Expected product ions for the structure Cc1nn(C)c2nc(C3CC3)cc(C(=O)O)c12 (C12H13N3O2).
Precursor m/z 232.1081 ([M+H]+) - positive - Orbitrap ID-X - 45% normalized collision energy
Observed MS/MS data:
30-100%: 232.1081 [C12H14N3O2+] / 216.0768 [C11H10N3O2+] / 204.0767 [C10H10N3O2+]
5-30%: 188.1181 [C11H14N3+] / 186.1026 [C11H12N3+] / 172.0869 [C10H10N3+] / 160.0869 [C9H10N3+] / 146.0711 [C8H8N3+]
